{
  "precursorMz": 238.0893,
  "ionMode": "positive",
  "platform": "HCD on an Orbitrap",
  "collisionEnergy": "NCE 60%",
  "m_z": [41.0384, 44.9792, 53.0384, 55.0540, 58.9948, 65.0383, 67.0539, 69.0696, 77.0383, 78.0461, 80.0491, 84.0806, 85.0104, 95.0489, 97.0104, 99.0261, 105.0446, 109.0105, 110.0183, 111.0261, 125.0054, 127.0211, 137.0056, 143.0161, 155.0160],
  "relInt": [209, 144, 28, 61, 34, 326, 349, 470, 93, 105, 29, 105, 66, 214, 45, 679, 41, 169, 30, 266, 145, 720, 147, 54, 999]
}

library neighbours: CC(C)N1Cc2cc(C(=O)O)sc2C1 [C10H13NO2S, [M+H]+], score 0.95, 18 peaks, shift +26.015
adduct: [M+H]+
formula: C12H15NO2S
name: 5-cyclopentyl-5,6-dihydro-4H-thieno[2,3-c]pyrrole-2-carboxylic acid
smiles: O=C(O)c1cc2c(s1)CN(C1CCCC1)C2
